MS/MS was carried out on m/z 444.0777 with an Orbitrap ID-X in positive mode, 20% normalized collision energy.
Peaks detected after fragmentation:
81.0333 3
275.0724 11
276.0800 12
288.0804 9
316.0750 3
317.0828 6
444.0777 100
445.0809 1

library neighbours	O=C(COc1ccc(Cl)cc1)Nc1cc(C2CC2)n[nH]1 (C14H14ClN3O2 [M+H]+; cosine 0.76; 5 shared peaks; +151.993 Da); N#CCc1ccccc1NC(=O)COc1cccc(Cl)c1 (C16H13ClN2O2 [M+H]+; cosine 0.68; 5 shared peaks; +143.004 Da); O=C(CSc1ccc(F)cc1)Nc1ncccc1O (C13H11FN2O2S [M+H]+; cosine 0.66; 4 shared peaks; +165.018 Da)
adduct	[M+H]+
candidate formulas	C21H18ClN3O4S (-0.5 ppm), C19H23ClNO5PS (-4.3 ppm), C11H25Cl2FN5O4PS (-4.9 ppm); 161 CHNOPSFCl formulas within 5 ppm
formula	C21H18ClN3O4S
fragments	316.0750 C15H14N3O3S+, 288.0804 C14H14N3O2S+, 276.0800 C13H14N3O2S+
rdbe	14
class	Benzoxazinones
smiles	Cc1sc(NC(=O)COc2ccc(Cl)cc2)nc1-c1ccc2c(c1)NC(=O)C(C)O2
